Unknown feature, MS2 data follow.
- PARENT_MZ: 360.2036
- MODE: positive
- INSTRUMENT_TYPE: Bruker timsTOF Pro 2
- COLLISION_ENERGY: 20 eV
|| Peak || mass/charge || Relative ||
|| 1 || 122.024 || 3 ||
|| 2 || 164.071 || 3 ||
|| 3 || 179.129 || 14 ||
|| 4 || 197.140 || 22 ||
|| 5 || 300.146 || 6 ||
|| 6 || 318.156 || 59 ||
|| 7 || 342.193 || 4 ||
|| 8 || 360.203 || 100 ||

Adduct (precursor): [M+H]+
Q: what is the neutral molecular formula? C18H25N5O3
SMILES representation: CC(C)Oc1ccc(C(=O)N2CCCC(O)(Cc3nncn3C)C2)cn1
What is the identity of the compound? 3-[(4-methyl-4H-1,2,4-triazol-3-yl)methyl]-1-[6-(propan-2-yloxy)pyridine-3-carbonyl]piperidin-3-ol
